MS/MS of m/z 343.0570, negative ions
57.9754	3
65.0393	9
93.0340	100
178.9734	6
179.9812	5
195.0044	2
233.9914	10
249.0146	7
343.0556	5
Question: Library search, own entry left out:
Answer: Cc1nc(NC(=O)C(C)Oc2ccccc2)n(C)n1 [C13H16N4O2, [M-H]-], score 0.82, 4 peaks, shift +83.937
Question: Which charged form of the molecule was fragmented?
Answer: [M-H]-
Question: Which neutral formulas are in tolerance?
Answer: C12H16F4N2OS2 (+0.8 ppm), C13H16ClF3O5 (+1.3 ppm), C17H16N2O2S2 (-3.0 ppm), C17H8N6O3 (-4.4 ppm), C13H12N8S2 (+4.8 ppm); 60 CHNOPSFCl formulas within 5 ppm
Question: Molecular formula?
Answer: C17H16N2O2S2
Question: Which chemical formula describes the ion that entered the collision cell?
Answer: C17H15N2O2S2-
Question: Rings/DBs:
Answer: 11
Question: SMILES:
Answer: CSc1ccc2nc(NC(=O)CCOc3ccccc3)sc2c1
Question: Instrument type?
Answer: Orbitrap ID-X, MSn scans merged into one pseudo-MS2
Question: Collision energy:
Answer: NCE 20/30/40/60 merged
